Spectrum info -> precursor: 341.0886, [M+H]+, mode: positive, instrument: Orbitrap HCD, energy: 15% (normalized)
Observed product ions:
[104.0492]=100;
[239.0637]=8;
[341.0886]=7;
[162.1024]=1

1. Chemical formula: C17H16N4S2
2. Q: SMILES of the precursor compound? CN(C)N=C1SC(=Nc2ccccc2)C(=Nc2ccccc2)S1
